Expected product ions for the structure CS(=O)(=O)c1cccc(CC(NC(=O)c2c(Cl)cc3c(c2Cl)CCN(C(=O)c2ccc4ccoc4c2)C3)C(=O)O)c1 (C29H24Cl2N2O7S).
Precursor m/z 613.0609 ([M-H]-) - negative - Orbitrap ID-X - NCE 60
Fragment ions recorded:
>30%: 63.962, 169.032, 78.985, 154.009, 194.027, 181.032
5-30%: 117.070, 179.004, 115.042, 225.022, 143.037
<5%: 191.013, 196.043, 204.011
